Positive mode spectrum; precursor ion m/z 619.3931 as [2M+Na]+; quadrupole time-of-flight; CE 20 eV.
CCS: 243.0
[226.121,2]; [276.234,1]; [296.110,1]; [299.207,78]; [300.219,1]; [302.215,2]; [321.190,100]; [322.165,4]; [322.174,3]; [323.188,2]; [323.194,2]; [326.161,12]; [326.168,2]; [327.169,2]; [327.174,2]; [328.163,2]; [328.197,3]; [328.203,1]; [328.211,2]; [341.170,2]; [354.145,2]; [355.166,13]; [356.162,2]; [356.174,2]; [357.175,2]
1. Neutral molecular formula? C14H26N4O3
2. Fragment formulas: 321.190 C14H26N4NaO3+
3. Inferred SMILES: N(CC(=O)N(CC)CC)C(=O)NCC(=O)NC1CCCC1
